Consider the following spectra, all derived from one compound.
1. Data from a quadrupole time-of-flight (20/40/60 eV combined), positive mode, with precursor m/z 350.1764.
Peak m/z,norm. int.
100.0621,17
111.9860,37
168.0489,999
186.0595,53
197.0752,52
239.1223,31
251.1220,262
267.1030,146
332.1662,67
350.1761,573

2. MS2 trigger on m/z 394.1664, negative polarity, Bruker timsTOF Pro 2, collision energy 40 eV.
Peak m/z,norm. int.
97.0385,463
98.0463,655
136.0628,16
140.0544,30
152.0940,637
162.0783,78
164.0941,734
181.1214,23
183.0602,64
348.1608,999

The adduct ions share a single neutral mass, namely 349.1691 from 350.1764 as [M+H]+, 349.1682 from 394.1664 as [M+HCOO]-.
Q: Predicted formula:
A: C15H23N7OS
Q: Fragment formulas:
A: from the [M+HCOO]- precursor, 348.1608 C15H22N7OS-, 164.0941 C7H10N5-, 162.0783 C7H8N5-, 152.0940 C6H10N5-, 98.0463 C2H4N5-
Q: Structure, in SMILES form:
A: CC(C)(C)c1nc(C(=O)N2CCC(Nc3nc(N)n[nH]3)CC2)cs1
